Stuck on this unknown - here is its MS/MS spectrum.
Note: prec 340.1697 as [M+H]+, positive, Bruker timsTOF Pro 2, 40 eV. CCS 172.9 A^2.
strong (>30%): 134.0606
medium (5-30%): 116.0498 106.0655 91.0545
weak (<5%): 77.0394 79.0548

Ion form [M+H]+; neutral M computed as 340.1697 - 1.0073 = 339.1624.
A 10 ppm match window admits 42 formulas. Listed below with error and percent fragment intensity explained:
C24H21NO +0.3 ppm, 100%
C16H25N3O3S +2.2 ppm, 100%
C17H18FN7 +4.9 ppm, 100%
Same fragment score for C16H25N3O3S and C24H21NO; reported formula C16H25N3O3S (error +2.2 ppm, RDBE 6).
MS2 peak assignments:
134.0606 C8H8NO+, loss of C8H18N2O2S
116.0498 C8H6N+, loss of C8H20N2O3S
106.0655 C7H8N+, loss of C9H18N2O3S
91.0545 C7H7+, loss of C9H19N3O3S
77.0394 C6H5+, loss of C10H21N3O3S; phenyl
Which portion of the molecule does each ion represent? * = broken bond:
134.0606 *C(=O)c1ccccc1NC
106.0655 *c1ccccc1NC
77.0394 *c1ccccc1*
Record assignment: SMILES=c1(NC)ccccc1C(=O)N1CCC(NS(=O)(=O)CCC)CC1; formula=C16H25N3O3S
